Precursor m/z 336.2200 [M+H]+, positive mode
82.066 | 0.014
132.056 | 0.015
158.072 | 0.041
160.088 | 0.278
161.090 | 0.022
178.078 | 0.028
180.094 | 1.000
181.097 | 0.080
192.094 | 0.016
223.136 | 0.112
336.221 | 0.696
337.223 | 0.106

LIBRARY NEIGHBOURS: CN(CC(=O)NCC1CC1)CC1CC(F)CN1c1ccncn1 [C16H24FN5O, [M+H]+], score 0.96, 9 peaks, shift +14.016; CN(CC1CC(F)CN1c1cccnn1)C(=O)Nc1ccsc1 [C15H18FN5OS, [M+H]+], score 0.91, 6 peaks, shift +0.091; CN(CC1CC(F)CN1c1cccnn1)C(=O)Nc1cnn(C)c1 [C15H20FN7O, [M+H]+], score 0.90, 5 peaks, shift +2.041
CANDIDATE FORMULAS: C17H26FN5O (+1.7 ppm), C12H29N7O2S (+7.1 ppm), C19H29NO4 (+9.1 ppm); 16 CHNOPSFCl formulas within 10 ppm
FORMULA: C17H26FN5O
FRAGMENTS: 223.136 C11H16FN4+; 180.094 C9H11FN3+
RDBE: 7
SMILES: CN(CC(=O)N1CCCCC1)CC1CC(F)CN1c1ccncn1
INSTRUMENT: Bruker timsTOF Pro 2
COLLISION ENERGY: 20/40/60 eV combined
CCS: 180.6
